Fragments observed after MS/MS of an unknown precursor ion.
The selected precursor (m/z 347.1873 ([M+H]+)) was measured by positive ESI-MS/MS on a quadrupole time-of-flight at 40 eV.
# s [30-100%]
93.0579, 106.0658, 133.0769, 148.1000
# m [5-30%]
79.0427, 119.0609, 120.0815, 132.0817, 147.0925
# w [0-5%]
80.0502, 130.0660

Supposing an [M+H]+ ion, M works out to 347.1873 - 1.0073 = 346.1800 Da.
formula_candidates=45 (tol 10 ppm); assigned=C21H22N4O; error=+1.9 ppm; rdbe=13
Sub-formulas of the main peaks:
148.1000 C9H12N2+, loss of C12H11N2O
147.0925 C9H11N2+, loss of C12H12N2O
133.0769 C8H9N2+, loss of C13H14N2O
132.0817 C9H10N+, loss of C12H13N3O
120.0815 C8H10N+, loss of C13H13N3O
106.0658 C7H8N+, loss of C14H15N3O
93.0579 C6H7N+, loss of C15H16N3O
Each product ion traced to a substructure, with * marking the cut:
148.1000 *N(Cc1ccncc1)C1CC1
147.0925 *N(Cc1ccncc1)C1CC1
93.0579 *Cc1ccncc1
With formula C21H22N4O, the structure that explains the spectrum is N#Cc1ccc(N2CCCC(N(Cc3ccncc3)C3CC3)C2=O)cc1.
